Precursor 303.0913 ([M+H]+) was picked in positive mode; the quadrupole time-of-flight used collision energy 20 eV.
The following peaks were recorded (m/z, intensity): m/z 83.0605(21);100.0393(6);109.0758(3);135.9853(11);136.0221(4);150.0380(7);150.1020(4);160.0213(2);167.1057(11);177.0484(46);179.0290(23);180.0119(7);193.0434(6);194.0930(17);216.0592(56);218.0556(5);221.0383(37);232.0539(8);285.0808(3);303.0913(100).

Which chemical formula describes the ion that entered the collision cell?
C14H15N4O2S+
What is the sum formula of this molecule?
C14H14N4O2S
Structural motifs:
amide, nitrile, morpholine, thiophene, pyrazole
Any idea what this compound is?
2-[2-(1-methyl-1H-pyrazol-4-yl)morpholine-4-carbonyl]thiophene-3-carbonitrile
Structure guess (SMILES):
Cn1cc(C2CN(C(=O)c3sccc3C#N)CCO2)cn1
